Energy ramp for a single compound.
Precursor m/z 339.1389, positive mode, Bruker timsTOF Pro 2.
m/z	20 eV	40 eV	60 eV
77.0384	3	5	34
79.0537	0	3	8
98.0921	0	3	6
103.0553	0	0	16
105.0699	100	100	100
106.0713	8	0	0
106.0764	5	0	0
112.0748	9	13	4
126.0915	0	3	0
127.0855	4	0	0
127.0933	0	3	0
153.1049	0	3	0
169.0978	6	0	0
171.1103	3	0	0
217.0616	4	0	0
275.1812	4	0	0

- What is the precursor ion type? [M+H]+
- For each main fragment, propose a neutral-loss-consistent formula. 112.0748 C6H10NO+, 105.0699 C8H9+, 103.0553 C8H7+, 77.0384 C6H5+
- Formula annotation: C16H22N2O4S
- Structure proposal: Cc1ccccc1CS(=O)(=O)CC(=O)N1CCC(C(N)=O)CC1
